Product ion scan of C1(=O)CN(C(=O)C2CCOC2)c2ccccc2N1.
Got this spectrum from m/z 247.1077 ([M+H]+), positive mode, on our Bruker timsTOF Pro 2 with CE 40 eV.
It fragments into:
92.0499 118 C6H6N+
94.0653 415 C6H8N+
119.0607 654 C7H7N2+
121.0765 999 C7H9N2+
131.0625 533 C8H7N2+
132.0684 502 C8H8N2+
133.0760 410 C8H9N2+
145.0765 147 C9H9N2+
145.0884 169 C10H11N+
147.0559 487 C8H7N2O+
149.0716 835 C8H9N2O+
155.0615 135 C10H7N2+
159.0560 163 C9H7N2O+
171.0556 201 C10H7N2O+
172.0631 209 C10H8N2O+
173.0716 517 C10H9N2O+
173.1083 132 C11H13N2+
183.0562 162 C11H7N2O+
185.0722 130 C11H9N2O+
201.0668 364 C11H9N2O2+
Ion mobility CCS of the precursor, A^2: 153.2
